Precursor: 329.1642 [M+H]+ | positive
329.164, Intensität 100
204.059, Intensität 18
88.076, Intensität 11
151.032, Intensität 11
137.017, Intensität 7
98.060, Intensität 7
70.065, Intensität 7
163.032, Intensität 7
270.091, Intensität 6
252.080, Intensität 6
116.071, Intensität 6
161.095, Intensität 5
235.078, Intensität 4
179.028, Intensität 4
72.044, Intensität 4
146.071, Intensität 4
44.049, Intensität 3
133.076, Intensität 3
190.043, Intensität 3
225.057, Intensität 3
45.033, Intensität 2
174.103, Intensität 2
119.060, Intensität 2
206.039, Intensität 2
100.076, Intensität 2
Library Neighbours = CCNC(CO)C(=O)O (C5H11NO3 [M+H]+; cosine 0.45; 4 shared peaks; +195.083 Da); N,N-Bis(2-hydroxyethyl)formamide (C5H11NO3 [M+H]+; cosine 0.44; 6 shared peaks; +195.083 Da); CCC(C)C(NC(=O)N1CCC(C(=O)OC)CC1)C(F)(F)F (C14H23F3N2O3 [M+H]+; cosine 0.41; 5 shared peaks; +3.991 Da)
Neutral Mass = 328.1569
Formula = C14H24N4O3S
Fragments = 204.059 C10H10N3S+, 151.032 C7H7N2S+, 137.017 C6H5N2S+, 98.060 C5H8NO+, 88.076 C4H10NO+
Groups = alcohol, tertiary amine, sulfonamide, pyridine, piperazine
Smiles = CC(C)NS(=O)(=O)c1cnccc1N1CCN(CCO)CC1
Name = 4-[4-(2-hydroxyethyl)-1-piperazinyl]-N-isopropyl-3-pyridinesulfonamide
Instrument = Orbitrap ID-X
Collision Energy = NCE 20/45/60 merged
